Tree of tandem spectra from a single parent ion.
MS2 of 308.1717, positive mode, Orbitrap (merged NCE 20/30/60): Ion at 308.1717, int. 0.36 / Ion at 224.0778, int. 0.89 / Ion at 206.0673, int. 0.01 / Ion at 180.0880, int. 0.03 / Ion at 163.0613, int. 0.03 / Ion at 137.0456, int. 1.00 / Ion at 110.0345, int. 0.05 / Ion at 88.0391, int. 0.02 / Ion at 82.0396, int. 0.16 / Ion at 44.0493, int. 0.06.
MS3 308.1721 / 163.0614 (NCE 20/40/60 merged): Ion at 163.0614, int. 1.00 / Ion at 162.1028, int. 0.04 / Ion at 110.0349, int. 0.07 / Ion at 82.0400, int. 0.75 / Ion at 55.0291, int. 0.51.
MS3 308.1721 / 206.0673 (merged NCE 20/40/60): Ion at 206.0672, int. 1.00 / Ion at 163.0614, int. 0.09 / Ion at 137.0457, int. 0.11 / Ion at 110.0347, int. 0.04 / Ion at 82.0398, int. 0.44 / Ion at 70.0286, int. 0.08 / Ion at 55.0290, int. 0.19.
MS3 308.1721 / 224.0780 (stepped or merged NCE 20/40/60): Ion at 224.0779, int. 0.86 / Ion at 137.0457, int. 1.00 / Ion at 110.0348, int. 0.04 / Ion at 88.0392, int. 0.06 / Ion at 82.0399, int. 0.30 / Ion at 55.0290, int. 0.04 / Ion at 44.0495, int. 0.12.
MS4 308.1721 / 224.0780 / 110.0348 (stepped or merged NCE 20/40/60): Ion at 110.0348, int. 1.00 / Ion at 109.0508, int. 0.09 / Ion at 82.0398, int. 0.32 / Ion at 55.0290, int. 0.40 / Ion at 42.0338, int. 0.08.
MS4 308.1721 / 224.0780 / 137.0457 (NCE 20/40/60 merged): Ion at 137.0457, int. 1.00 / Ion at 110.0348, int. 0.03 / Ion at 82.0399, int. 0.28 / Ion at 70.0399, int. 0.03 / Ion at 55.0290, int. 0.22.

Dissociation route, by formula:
C14H22N5O3+, minus C7H15NO2 gives C7H7N4O+
C14H22N5O3+, minus C6H14O gives C8H8N5O2+
C14H22N5O3+, minus C6H12 gives C8H10N5O3+, minus C3H5NO2 gives C5H5N4O+
{"adduct": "[M+H]+", "formula": "C14H21N5O3", "smiles": "CC(C)CC(C)OC(=O)NC(C)c1nnc2c(=O)[nH]ccn12"}
